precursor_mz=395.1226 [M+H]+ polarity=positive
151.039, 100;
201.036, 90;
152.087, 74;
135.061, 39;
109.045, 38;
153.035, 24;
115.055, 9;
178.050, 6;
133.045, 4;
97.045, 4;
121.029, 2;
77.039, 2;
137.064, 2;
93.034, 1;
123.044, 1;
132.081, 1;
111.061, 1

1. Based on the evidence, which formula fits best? C19H17F3N2O4
2. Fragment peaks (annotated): 201.036 C9H7F2O3+, 153.035 C8H6FO2+, 152.087 C9H11FN+, 151.039 C8H7O3+, 135.061 C9H8F+
3. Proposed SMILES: O=C(NCc1cc2c(cc1OC(F)F)OCO2)NC1CC1c1cccc(F)c1
4. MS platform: Bruker timsTOF Pro 2
5. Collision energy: 40 eV
6. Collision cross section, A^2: 187.4
